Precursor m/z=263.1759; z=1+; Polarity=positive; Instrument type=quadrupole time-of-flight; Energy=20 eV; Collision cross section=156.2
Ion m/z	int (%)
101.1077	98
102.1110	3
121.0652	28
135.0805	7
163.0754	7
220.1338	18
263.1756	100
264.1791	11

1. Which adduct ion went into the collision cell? [M+H]+
2. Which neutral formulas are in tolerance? C8H22N8S (-0.7 ppm), C15H22N2O2 (+1.9 ppm), C14H27ClO2 (-5.1 ppm), C8H19FN8O (+7.8 ppm); 7 CHNOPSFCl formulas within 10 ppm
3. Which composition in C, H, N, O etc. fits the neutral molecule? C15H22N2O2
4. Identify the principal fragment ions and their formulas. 220.1338 C13H18NO2+; 163.0754 C10H11O2+; 135.0805 C9H11O+; 121.0652 C8H9O+; 101.1077 C5H13N2+
5. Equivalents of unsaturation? 6
6. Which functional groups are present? amide; methoxy; secondary amine; benzene ring
7. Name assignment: 1-(1,4-diazepan-1-yl)-3-(2-methoxyphenyl)propan-1-one
8. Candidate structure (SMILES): COc1ccccc1CCC(=O)N1CCCNCC1
